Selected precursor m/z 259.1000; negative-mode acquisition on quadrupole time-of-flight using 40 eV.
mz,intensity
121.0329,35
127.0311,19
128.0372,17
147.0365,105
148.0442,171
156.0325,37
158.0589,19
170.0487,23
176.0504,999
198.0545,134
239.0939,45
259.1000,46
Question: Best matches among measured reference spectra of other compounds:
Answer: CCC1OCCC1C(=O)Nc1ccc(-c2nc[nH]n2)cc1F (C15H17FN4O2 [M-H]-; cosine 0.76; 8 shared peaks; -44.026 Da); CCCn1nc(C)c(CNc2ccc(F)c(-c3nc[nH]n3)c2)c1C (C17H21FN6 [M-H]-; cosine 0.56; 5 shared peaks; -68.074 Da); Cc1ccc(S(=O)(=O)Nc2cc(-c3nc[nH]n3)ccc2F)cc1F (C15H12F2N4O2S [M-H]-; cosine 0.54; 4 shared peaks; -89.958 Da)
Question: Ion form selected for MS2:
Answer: [M-H]-
Question: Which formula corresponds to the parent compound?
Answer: C13H13FN4O
Question: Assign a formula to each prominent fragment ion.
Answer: 239.0939 C13H11N4O-, 198.0545 C10H6N4O-, 147.0365 C8H4FN2-
Question: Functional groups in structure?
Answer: amide; benzene ring; aryl fluoride
Question: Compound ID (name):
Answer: 2-cyclopropyl-N-[2-fluoro-4-(1H-1,2,4-triazol-3-yl)phenyl]acetamide
Question: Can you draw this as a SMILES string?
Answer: O=C(CC1CC1)Nc1ccc(-c2nc[nH]n2)cc1F
